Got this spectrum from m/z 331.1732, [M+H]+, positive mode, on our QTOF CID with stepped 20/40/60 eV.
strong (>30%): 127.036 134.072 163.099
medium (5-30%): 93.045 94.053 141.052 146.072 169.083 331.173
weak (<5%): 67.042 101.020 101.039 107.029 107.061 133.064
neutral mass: 330.1656
candidate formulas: C18H20F2N4 (+1.0 ppm), C13H18N10O (-1.8 ppm), C10H27FN6OS2 (-3.8 ppm), C17H24F2O4 (+5.0 ppm), C14H26ClF3N2O (-8.0 ppm); 45 CHNOPSFCl formulas within 10 ppm
formula: C18H20F2N4
name: [1-(3,4-difluorophenyl)-2-methylpropyl](2-{[1,2,4]triazolo[4,3-a]pyridin-3-yl}ethyl)amine
smiles: n1nc(CCNC(c2ccc(F)c(F)c2)C(C)C)n2ccccc12
